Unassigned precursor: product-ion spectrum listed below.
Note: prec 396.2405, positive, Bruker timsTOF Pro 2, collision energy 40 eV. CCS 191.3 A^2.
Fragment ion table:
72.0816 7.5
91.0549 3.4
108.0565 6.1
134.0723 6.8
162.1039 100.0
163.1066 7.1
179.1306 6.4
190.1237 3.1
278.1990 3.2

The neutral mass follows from [M+H]+ as 396.2405 - 1.0073 = 395.2332 Da.
My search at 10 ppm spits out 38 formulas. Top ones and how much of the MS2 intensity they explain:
C19H30FN5O3 -0.1 ppm, 100%
C20H34N3O3P -1.4 ppm, 100%
C22H29N5O2 +2.8 ppm, 100%
C16H31F2N5O4 -3.0 ppm, 100%
C19H33N5O2S -5.8 ppm, 100%
Candidate C22H29N5O2 preferred (+2.8 ppm, RDBE 11); candidates such as C19H30FN5O3 achieve the same coverage only with more heteroatom kinds.
Explaining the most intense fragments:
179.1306 C9H15N4+, loss of C13H15NO2
162.1039 C9H12N3+, loss of C13H18N2O2
134.0723 C7H8N3+, loss of C15H22N2O2
108.0565 C5H6N3+, loss of C17H24N2O2
72.0816 C4H10N+, loss of C18H20N4O2
Cleavage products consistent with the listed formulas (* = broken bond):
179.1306 *NC1CCCN(c2ncccn2)C1
162.1039 *C1CCCN(c2ncccn2)C1
72.0816 *NC(*)CCC
Formula C22H29N5O2 - structure CCCC(NC(=O)Cc1ccccc1)C(=O)NC1CCCN(c2ncccn2)C1.
